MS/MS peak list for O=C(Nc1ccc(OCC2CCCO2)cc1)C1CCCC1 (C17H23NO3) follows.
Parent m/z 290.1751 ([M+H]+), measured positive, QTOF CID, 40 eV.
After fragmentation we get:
MZ|I|label
67.054|34|C5H7+
69.070|100|C5H9+
85.065|36|C5H9O+
93.057|15|C6H7N+
94.065|25|C6H8N+
97.065|12|C6H9O+
106.065|19|C7H8N+
108.044|17|C6H6NO+
109.052|24|C6H7NO+
110.060|99|C6H8NO+
120.081|34|C8H10N+
122.060|24|C7H8NO+
147.068|11|C9H9NO+
148.076|22|C9H10NO+
176.107|12|C11H14NO+
206.118|61|C12H16NO2+
